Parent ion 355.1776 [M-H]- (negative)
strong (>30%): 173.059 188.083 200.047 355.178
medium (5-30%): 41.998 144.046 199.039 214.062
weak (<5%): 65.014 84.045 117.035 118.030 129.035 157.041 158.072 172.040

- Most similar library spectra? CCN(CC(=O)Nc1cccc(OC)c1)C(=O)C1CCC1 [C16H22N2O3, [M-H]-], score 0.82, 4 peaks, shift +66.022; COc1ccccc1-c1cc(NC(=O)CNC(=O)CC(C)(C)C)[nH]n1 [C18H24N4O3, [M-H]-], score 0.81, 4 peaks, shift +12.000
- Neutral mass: 356.1848
- MolecularFormula: C19H24N4O3
- Which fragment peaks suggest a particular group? 41.998 = cyanate
- Structure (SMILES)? O=C1CCCN1C(C(=O)Nc1cc(-c2ccccc2OC)[nH]n1)C(C)C
- MS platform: Orbitrap ID-X, MSn scans merged into one pseudo-MS2
- Collision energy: stepped or merged NCE 20/40/45/60
